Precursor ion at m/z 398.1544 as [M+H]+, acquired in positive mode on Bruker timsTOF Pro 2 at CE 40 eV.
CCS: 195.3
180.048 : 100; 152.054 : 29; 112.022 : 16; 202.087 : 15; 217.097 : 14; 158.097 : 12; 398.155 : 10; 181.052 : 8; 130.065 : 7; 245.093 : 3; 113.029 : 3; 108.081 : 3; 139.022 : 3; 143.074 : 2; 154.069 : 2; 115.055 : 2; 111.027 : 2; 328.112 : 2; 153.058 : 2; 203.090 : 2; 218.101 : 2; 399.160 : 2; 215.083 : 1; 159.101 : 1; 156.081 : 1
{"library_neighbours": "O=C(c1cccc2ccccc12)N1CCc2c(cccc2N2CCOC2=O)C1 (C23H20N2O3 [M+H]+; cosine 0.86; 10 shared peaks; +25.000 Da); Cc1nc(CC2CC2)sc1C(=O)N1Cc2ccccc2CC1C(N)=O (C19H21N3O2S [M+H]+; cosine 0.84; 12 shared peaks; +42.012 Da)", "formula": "C21H23N3O3S", "precursor_ion": "C21H24N3O3S+", "smiles": "Cc1nc(CC2CC2)sc1C(=O)N1CCc2c(cccc2N2CCOC2=O)C1"}
